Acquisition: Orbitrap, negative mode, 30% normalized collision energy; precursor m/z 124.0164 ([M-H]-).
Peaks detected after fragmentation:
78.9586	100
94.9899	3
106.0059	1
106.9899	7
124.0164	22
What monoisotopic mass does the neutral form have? 125.0242. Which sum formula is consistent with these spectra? C2H8NO3P. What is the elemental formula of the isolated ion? C2H7NO3P-. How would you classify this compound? Organic phosphonic acids and derivatives / Organic phosphonic acids. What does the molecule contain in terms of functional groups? primary amine. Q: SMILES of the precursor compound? NCCP(=O)(O)O. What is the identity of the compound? (2-Aminoethyl)phosphonic acid. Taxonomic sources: Homo sapiens, Euphausia superba.
